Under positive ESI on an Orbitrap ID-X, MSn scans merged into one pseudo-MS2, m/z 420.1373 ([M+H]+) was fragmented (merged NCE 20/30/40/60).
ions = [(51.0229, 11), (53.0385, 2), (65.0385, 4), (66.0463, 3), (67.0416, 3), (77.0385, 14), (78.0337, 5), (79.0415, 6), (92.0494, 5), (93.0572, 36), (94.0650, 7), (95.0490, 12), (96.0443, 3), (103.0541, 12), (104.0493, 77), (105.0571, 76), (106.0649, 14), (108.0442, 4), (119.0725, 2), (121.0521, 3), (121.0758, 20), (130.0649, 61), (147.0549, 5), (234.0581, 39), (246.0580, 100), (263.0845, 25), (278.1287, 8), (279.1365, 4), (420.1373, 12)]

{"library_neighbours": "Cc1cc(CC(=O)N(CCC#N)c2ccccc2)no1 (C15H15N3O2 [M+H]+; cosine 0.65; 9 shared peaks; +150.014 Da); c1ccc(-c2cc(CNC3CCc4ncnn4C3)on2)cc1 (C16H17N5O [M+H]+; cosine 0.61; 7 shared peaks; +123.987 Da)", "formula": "C23H21N3O3S", "fragments": "246.0580 C13H12NO2S+, 234.0581 C12H12NO2S+, 130.0649 C9H8N+, 105.0571 C7H7N+, 104.0493 C7H6N+", "smiles": "O=C(Cc1c[nH]c2ccccc12)NCC(c1cccnc1)S(=O)(=O)c1ccccc1"}
